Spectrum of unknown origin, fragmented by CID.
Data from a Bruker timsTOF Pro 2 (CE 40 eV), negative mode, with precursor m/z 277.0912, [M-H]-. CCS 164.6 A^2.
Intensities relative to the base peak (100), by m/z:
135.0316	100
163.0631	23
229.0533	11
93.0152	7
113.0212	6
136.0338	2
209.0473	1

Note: [M-H]- assumed; M = 277.0912 + 1.0073 = 278.0985 Da.
26 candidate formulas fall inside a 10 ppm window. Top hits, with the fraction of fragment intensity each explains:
C13H12F2N4O +2.0 ppm, 98%
C10H13F3N4O2 -2.1 ppm, 91%
C13H20F2S2 +3.7 ppm, 84%
C9H19N4O2PS +6.6 ppm, 82%
C8H15FN6O2S +8.5 ppm, 87%
Looks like C13H12F2N4O is the answer: fragments fit, +2.0 ppm, RDBE 9.
Formulas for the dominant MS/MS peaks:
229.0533 C11H6FN4O-, loss of C2H5F
163.0631 C7H7N4O-, loss of C6H4F2
135.0316 C5H3N4O-, loss of C8H8F2
113.0212 C6H3F2-, loss of C7H8N4O
Substructure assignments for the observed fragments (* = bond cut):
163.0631 *C(=O)Nc1n[nH]c(C2CCC2)n1
113.0212 *c1cc(F)ccc1F
Spectrum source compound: C(=O)(Nc1n[nH]c(C2CCC2)n1)c1cc(F)ccc1F, C13H12F2N4O.
